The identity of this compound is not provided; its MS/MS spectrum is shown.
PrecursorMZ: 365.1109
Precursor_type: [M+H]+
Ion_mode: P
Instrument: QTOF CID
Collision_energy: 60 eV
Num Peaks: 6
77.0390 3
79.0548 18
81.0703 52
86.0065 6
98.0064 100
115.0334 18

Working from [M+H]+: M = 365.1109 - 1.0073 = 364.1036 Da.
Exam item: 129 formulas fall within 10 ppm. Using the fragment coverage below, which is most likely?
C18H15F3N2O3 +0.4 ppm, 100%
C24H16N2S +0.6 ppm, 100%
C16H17F5N2S +1.0 ppm, 100%
C16H20N4O2S2 +2.4 ppm, 100%
While C16H20N4O2S2 and C24H16N2S explain an equal share of the peaks, the assignment goes to C16H20N4O2S2 (+2.4 ppm, RDBE 9).
Fragments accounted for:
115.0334 C4H7N2S+, loss of C12H14N2O2S
98.0064 C4H4NS+, loss of C12H17N3O2S
86.0065 C3H4NS+, loss of C13H17N3O2S
81.0703 C6H9+, loss of C10H12N4O2S2
79.0548 C6H7+, loss of C10H14N4O2S2
These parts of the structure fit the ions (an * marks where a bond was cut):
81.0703 *C1CCC(*)CC1
79.0548 *C1CCC(*)CC1
Final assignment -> (1r,4r)-N1,N4-bis[(1,3-thiazol-2-yl)methyl]cyclohexane-1,4-dicarboxamide, C16H20N4O2S2, O=C(NCc1nccs1)C1CCC(C(=O)NCc2nccs2)CC1
